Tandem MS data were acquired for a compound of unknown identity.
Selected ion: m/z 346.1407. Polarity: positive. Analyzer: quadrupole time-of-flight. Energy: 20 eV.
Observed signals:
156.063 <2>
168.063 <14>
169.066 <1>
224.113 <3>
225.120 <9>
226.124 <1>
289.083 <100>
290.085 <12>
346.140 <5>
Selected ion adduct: [M+H]+. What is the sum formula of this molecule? C15H21F2N3O2S. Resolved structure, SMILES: CC1CCN(c2ccc(F)cc2F)CCN1S(=O)(=O)N1CCC1.
